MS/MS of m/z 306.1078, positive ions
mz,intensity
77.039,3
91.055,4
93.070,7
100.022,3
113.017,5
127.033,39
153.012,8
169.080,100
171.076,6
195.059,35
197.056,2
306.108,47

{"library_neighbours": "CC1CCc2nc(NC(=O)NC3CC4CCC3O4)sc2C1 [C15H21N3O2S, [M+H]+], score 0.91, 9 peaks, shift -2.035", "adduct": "[M+H]+", "neutral_mass": "305.0998", "candidate_formulas": "C17H20ClNS (+0.1 ppm), C10H11F4N7 (-2.2 ppm), C15H16FN3OS (+2.3 ppm), C8H21Cl2N5O3 (-5.3 ppm), C12H14F3N3O3 (+5.9 ppm); 44 CHNOPSFCl formulas within 10 ppm", "formula": "C15H16FN3OS", "rdbe": "9", "smiles": "CC1CCc2nc(NC(=O)Nc3ccccc3F)sc2C1", "instrument": "Bruker timsTOF Pro 2", "collision_energy": "stepped 20/40/60 eV", "ccs": "171.3"}
